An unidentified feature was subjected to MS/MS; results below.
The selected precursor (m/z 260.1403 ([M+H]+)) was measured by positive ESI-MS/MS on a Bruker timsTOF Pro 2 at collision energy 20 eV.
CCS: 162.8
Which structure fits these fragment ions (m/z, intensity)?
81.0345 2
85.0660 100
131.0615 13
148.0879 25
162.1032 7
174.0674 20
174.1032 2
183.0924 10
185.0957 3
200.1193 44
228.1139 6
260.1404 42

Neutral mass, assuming [M+H]+: 260.1403 - 1.0073 = 259.1330 Da.
Within 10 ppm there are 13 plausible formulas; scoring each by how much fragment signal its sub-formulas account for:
C6H19ClFN7O +2.5 ppm, 11%
C14H17N3O2 +3.7 ppm, 42%
C9H18ClN7 +7.0 ppm, 8%
C9H17F4N3O +8.7 ppm, 20%
C7H14FN9O +9.6 ppm, 8%
In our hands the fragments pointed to C14H17N3O2: +3.7 ppm, RDBE 8.
Main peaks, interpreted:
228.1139 C13H14N3O+, loss of methanol (CH4O)
200.1193 C12H14N3+, loss of C2H4O2
174.0674 C9H8N3O+, loss of C5H10O
162.1032 C9H12N3+, loss of C5H6O2
148.0879 C8H10N3+, loss of C6H8O2
85.0660 C5H9O+, loss of C9H9N3O
The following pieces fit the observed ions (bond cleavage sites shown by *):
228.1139 *C(c1nc(-c2ncccc2CC)no1)C1CC1
174.0674 *c1nc(-c2ncccc2CC)no1
85.0660 *C(OC)C1CC1
Which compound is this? 2-{5-[cyclopropyl(methoxy)methyl]-1,2,4-oxadiazol-3-yl}-3-ethylpyridine, C14H17N3O2, SMILES CCc1cccnc1-c1noc(C(OC)C2CC2)n1.
